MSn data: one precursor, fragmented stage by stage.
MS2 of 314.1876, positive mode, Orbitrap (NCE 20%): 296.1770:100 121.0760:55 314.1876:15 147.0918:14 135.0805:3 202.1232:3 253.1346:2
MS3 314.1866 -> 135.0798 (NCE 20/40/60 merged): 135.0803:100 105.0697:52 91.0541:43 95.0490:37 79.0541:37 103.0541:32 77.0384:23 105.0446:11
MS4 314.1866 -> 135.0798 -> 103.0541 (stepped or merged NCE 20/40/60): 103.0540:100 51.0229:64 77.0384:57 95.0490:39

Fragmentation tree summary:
C18H24N3O2+ -(C9H13N3O)-> C9H11O+ -(CH4O)-> C8H7+
Question: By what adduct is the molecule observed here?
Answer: [M+H]+
Question: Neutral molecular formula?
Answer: C18H23N3O2
Question: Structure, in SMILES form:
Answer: COc1ccc(C(O)CN2CCN(c3ccccn3)CC2)cc1
Question: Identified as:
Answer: 1-(4-METHOXYPHENYL)-2-[4-(PYRIDIN-2-YL)PIPERAZIN-1-YL]ETHAN-1-OL
